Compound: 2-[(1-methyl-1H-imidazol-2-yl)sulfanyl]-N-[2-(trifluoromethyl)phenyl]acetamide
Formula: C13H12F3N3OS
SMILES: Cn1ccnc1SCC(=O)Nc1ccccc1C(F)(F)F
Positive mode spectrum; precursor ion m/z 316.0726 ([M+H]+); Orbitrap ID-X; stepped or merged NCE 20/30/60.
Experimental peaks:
| Peak m/z | Height | ion |
| --- | --- | --- |
| 69.0446 | 0.02 | C3H5N2+ |
| 71.9901 | 0.05 | C2H2NS+ |
| 82.0524 | 0.10 | C4H6N2+ |
| 83.0602 | 0.11 | C4H7N2+ |
| 93.0446 | 0.02 |  |
| 95.0602 | 0.15 |  |
| 113.0167 | 0.20 | C4H5N2S+ |
| 114.0245 | 0.07 | C4H6N2S+ |
| 127.0323 | 0.66 | C5H7N2S+ |
| 155.0273 | 1.00 | C6H7N2OS+ |
| 256.0539 | 0.15 | C13H10N3OS+ |
| 258.0496 | 0.02 | C13H9FN3S+ |
| 276.0604 | 0.08 | C13H11FN3OS+ |
| 298.0623 | 0.03 | C13H11F3N3S+ |
| 316.0727 | 0.48 | C13H13F3N3OS+ |
